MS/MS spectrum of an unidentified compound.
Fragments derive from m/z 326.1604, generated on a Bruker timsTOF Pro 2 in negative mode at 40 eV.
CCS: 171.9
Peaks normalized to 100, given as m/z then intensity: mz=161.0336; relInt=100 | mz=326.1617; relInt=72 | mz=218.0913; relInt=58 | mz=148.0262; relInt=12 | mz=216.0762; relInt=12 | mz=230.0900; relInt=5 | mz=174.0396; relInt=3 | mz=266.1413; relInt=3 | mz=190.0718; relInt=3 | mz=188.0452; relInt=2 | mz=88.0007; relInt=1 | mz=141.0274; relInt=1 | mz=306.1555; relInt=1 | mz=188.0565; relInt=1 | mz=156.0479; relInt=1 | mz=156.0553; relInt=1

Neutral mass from [M-H]-: 326.1604 + 1.0073 = 327.1677 Da.
Tolerance 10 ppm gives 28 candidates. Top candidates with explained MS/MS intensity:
C10H26FN7S2 +0.5 ppm, 93%
C15H20F3N5 +1.8 ppm, 98%
C12H21N7O4 +6.6 ppm, 96%
C12H29N3O3S2 +8.1 ppm, 96%
Only C15H20F3N5 explains m/z 306.1555, assigning it to C15H18F2N5-; C12H21N7O4 does not.
Given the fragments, C15H20F3N5 is the most plausible formula (+1.8 ppm; RDBE 7).
So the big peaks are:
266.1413 C15H16N5-, loss of F3H3
230.0900 C10H11F3N3-, loss of C5H8N2
218.0913 C9H11F3N3-, loss of C6H8N2
216.0762 C9H9F3N3-, loss of C6H10N2
174.0396 C7H5F3N2-, loss of C8H14N3
161.0336 C6H4F3N2-, loss of C9H15N3
148.0262 C5H3F3N2-, loss of C10H16N3
Q: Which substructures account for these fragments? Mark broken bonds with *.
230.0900 *CN1CCCC(c2ncc(C(F)(F)F)[nH]2)C1
218.0913 *N1CCCC(c2ncc(C(F)(F)F)[nH]2)C1
216.0762 *N1CCCC(c2ncc(C(F)(F)F)[nH]2)C1
148.0262 *C(*)c1ncc(C(F)(F)F)[nH]1
Note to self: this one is CCn1cc(CN2CCCC(c3ncc(C(F)(F)F)[nH]3)C2)cn1, C15H20F3N5.
